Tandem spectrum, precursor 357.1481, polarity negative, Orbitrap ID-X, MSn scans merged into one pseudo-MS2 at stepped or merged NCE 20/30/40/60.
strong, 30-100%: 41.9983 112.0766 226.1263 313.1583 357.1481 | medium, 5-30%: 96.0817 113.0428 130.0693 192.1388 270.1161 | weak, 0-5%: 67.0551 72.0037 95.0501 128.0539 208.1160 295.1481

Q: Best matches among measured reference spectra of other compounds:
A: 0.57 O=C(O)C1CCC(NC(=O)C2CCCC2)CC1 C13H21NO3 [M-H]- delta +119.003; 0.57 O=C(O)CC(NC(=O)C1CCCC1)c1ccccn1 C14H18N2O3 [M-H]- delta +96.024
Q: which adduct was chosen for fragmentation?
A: [M-H]-
Q: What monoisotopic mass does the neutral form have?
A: 358.1562
Q: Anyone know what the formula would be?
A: C16H26N2O5S
Q: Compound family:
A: Amino acids, peptides, and analogues
Q: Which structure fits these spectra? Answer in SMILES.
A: CC1(C)CC1C(=O)NC(=CCCCCSCC(N)C(=O)O)C(=O)O
Q: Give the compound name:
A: Cilastatin
